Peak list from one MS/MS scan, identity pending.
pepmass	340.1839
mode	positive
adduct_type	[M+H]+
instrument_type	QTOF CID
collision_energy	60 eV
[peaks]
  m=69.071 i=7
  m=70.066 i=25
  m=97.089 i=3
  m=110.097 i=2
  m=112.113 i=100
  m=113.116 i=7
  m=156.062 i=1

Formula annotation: C17H23F2N3O2. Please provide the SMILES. CNC(=O)C(NC(=O)CN1CCC(C)CC1)c1ccc(F)c(F)c1. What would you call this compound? 2-(3,4-difluorophenyl)-N-methyl-2-[2-(4-methylpiperidin-1-yl)acetamido]acetamide.
